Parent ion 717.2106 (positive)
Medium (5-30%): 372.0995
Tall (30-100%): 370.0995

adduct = [2M+Na]+
formula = C17H18FN3O2S
fragments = 370.0995 C17H18FN3NaO2S+
instrument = Bruker timsTOF Pro 2
collision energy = 40 eV
ccs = 254.8
